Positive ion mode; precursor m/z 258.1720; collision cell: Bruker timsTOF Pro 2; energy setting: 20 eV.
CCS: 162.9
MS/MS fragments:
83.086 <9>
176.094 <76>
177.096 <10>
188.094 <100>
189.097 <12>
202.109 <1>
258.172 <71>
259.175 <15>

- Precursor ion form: [M+H]+
- Molecular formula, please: C14H19N5
- Propose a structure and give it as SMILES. CC1(C)CC1CNc1ncnc2c1ncn2C1CC1
